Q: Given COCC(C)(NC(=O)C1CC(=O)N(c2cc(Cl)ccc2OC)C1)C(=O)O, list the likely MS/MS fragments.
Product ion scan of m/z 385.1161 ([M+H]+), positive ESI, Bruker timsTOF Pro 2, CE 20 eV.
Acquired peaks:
**MINOR, <5%** 224.048 [C11H11ClNO2+]
**MODERATE, 5-30%** 88.076 [C4H10NO+], 134.082 [C5H12NO3+], 170.082 [C8H12NO3+], 184.062 [C8H10NO4+], 198.077 [C9H12NO4+], 216.087 [C9H14NO5+], 270.053, 339.111 [C16H20ClN2O4+], 353.089 [C16H18ClN2O5+], 367.107 [C17H20ClN2O5+]
**MAJOR, >30%** 170.037 [C8H9ClNO+], 385.117 [C17H22ClN2O6+]
